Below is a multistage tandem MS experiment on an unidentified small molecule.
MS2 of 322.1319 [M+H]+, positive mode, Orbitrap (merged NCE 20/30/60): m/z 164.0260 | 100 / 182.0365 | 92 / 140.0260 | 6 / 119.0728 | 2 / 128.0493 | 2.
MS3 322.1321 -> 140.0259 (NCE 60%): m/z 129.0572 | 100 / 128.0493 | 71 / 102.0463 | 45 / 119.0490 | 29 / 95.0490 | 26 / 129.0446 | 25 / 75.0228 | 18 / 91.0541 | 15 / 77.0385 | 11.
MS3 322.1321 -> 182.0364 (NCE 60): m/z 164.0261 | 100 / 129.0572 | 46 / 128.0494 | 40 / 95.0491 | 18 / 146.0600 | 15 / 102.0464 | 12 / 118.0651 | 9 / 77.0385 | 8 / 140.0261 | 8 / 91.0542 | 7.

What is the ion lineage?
C16H21ClN3O2+ -(C9H14N2O2)-> C7H7ClN+
C16H21ClN3O2+ -(C7H12N2O)-> C9H9ClNO+
Give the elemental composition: C16H20ClN3O2. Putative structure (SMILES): CCNc1ccc(Cl)cc1C(=O)N1CCN(C2CC2)C(=O)C1.
